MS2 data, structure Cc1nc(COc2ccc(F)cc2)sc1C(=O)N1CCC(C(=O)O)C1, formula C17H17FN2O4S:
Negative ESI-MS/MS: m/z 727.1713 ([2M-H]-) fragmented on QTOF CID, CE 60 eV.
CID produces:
Major (over 30%): 111.0250; 150.0361
Moderate (5 to 30%): 70.9959; 202.0335; 208.0670; 319.0921
CCS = 255.3
